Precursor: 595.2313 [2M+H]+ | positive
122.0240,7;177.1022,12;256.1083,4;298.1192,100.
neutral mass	297.1113
formula	C16H15N3O3
fragments	298.1192 C16H16N3O3+; 256.1083 C14H14N3O2+; 177.1022 C10H13N2O+; 122.0240 C6H4NO2+
smiles	O=C(Nc1ccc(N2CCCC2=O)cc1)c1ccc(O)nc1
instrument	Bruker timsTOF Pro 2
collision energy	stepped 20/40/60 eV
ccs	228.1
